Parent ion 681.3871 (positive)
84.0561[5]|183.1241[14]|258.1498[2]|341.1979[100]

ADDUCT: [2M+H]+
FORMULA: C19H24N4O2
FRAGMENTS: 341.1979 C19H25N4O2+, 183.1241 C8H15N4O+, 84.0561 C3H6N3+
SMILES: COC1CC(c2nncn2C)N(C(=O)Cc2ccc3c(c2)CCC3)C1
INSTRUMENT: Bruker timsTOF Pro 2
COLLISION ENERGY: 40 eV
CCS: 256.3
